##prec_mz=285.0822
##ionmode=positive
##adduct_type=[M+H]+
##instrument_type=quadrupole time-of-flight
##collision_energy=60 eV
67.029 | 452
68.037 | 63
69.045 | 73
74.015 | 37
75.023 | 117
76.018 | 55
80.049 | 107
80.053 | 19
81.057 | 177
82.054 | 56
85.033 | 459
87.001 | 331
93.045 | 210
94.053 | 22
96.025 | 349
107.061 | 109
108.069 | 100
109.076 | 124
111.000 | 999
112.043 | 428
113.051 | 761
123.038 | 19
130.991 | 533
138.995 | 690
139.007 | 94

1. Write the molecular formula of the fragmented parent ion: C11H14FN4O2S+
2. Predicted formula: C11H13FN4O2S
3. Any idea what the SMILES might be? CC(C)n1cnc(S(=O)(=O)Nc2ncccc2F)c1
